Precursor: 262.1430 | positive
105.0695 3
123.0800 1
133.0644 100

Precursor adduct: [M+H]+
Which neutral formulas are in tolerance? C10H20ClN5O (+0.3 ppm), C13H21F2NS (-2.1 ppm), C15H19NO3 (-2.9 ppm), C8H16FN7O2 (+3.0 ppm); 6 CHNOPSFCl formulas within 5 ppm
Which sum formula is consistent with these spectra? C15H19NO3
Parent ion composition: C15H20NO3+
Structure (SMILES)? Cc1cccc(C)c1C(=O)N1CCCC(C(=O)O)C1
MS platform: Orbitrap ID-X
Which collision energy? NCE 30
